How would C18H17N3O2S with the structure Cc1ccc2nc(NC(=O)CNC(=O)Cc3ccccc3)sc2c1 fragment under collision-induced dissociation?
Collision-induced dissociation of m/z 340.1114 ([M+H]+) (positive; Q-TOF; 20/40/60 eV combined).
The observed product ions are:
strong (>30%): 165.0487
medium (5-30%): 91.0543 167.0451
weak (<5%): 120.0812 123.0266 138.0377 150.0252 176.0712 340.1109
Ion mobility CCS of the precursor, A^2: 184.4
